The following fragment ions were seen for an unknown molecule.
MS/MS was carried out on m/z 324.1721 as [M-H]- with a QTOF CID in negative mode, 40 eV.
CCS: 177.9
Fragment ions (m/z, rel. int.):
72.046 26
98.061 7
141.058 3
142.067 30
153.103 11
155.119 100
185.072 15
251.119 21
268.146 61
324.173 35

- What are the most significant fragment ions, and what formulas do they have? 268.146 C16H18N3O-, 251.119 C16H15N2O-, 185.072 C11H9N2O-, 155.119 C8H15N2O-, 153.103 C8H13N2O-, 142.067 C10H8N-, 98.061 C5H8NO-, 72.046 C3H6NO-
- m/z 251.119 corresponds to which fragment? C16H15N2O-
- Assigned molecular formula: C19H23N3O2
- SMILES: CCC(=O)NC1CCN(C(=O)c2ccc(-c3ccccc3)[nH]2)CC1
